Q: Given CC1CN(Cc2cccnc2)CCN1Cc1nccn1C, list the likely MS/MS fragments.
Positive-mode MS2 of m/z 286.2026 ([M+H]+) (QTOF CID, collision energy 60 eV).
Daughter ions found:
-----
- 65.0391/5
- 78.0340/3
- 82.0533/5
- 83.0606/3
- 84.0813/8
- 92.0499/100
- 95.0608/95
- 97.0767/64
- 106.0652/12
- 111.0924/5
- 112.0995/5
- 118.0650/5
- 120.0818/5
- 130.0653/3
- 131.0615/7
- 145.0766/4
- 146.0844/3
- 147.0927/3
- 174.1023/3
- 189.1262/6
-----
CCS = 166.3
